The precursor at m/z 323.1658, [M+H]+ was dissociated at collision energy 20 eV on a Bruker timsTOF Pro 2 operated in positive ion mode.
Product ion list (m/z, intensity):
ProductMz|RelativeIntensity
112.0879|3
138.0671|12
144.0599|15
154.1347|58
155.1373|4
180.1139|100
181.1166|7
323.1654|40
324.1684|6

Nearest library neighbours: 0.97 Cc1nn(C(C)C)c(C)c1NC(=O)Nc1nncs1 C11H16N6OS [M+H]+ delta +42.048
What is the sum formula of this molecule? C14H22N6OS
Annotate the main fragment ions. 180.1139 C9H14N3O+; 154.1347 C8H16N3+; 144.0599 C5H10N3S+; 138.0671 C6H8N3O+; 112.0879 C5H10N3+
Please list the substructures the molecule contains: urea, pyrazole
What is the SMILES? c1(C(C)C)nnc(NC(=O)Nc2c(C)nn(C(C)C)c2C)s1
